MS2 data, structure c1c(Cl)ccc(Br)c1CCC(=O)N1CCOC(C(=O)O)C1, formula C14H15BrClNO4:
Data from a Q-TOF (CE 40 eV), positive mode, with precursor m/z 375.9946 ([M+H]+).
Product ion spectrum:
86.060 83 C4H8NO+
132.063 51 C5H10NO3+
140.021 44
216.054 50
216.943 100
CCS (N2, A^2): 169.5
